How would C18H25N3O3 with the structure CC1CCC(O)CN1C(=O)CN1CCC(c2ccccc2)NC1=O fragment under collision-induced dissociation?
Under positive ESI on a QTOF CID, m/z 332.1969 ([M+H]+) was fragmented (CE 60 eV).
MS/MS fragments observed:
{"peakList": [[85.040,92,"C3H5N2O+"],[91.054,1000,"C7H7+"],[115.055,31,"C9H7+"],[117.071,67,"C9H9+"],[119.086,126,"C9H11+"],[146.097,47,"C10H12N+"]]}
CCS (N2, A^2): 181.5
